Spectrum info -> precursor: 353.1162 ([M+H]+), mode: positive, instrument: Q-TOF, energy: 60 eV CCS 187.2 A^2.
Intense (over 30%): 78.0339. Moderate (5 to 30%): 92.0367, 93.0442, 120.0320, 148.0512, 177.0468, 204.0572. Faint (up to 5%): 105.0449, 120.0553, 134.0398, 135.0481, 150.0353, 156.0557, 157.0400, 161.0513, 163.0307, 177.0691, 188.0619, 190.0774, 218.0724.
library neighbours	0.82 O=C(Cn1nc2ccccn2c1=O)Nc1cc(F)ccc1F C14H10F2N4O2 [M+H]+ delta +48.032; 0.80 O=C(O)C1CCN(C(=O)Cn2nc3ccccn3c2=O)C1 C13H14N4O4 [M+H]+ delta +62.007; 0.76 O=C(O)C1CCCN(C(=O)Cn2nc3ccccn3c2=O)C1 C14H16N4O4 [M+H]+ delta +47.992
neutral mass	352.1084
formula	C17H13FN6O2
smiles	O=C(Cn1nc2ccccn2c1=O)Nc1ccc(-n2cccn2)c(F)c1
